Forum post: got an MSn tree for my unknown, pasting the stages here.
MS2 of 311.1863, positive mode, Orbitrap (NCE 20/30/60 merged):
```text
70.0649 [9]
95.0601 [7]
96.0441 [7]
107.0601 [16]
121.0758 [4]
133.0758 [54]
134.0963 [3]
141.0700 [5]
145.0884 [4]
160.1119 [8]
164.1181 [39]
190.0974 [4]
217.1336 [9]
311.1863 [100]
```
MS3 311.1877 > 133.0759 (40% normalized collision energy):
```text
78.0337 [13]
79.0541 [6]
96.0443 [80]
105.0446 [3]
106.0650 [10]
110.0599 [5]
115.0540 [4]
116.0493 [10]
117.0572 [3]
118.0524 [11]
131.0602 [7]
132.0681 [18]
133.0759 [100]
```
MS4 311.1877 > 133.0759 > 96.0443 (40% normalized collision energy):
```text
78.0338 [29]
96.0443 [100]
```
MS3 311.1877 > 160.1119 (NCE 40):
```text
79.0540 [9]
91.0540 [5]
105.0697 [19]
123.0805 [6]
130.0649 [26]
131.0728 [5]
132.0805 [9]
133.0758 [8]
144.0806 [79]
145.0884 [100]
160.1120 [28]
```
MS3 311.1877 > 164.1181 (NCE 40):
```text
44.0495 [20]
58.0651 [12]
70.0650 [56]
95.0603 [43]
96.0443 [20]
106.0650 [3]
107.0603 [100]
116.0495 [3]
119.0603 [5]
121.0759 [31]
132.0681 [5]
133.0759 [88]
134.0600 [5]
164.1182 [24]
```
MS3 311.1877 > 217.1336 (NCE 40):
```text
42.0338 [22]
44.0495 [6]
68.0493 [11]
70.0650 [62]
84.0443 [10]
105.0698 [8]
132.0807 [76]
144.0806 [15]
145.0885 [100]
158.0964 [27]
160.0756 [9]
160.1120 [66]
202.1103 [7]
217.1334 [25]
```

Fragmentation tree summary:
C18H23N4O+ -(C10H14N2O)-> C8H9N2+
C18H23N4O+ -(C9H9NO)-> C9H14N3+
C18H23N4O+ -(C5H6N2)-> C13H17N2O+
How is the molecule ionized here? [M+H]+. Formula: C18H22N4O. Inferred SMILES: Cc1ccc(NC(=O)N(C)C2CN(c3ccccn3)C2)cc1C.
